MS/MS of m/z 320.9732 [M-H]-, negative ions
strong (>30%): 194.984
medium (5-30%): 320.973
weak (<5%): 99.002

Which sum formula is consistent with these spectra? C13H7ClN2O4S
Elucidated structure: O=C(Nc1nccs1)c1c(O)c2cc(Cl)ccc2oc1=O
Instrument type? Orbitrap ID-X
CE: 30% (normalized)
